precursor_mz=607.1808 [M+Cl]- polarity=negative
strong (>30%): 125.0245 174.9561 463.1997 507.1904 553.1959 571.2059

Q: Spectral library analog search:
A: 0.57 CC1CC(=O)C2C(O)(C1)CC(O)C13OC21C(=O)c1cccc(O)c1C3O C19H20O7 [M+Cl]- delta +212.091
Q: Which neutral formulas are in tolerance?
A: C26H36O14 (+1.6 ppm), C22H31F6N6O3P (+2.5 ppm), C16H42ClN8O6PS2 (+3.3 ppm), C19H39ClF2N4O9S (+3.4 ppm); 314 CHNOPSFCl formulas within 5 ppm
Q: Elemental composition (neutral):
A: C26H36O14
Q: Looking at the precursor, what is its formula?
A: C26H36ClO14-
Q: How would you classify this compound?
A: Lipids and lipid-like molecules > Prenol lipids
Q: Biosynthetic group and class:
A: Terpenoids / Triterpenoids / Quassinoids
Q: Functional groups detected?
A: lactone, alcohol, glycoside
Q: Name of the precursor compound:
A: Eurycomanol 2-O-
Q: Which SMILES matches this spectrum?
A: C=C1C(O)C2(O)OCC34C(CC5C(C)=CC(OC6OC(CO)C(O)C(O)C6O)C(O)C5(C)C23)OC(=O)C(O)C14O
Q: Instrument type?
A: Orbitrap ID-X
Q: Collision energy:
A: NCE 20
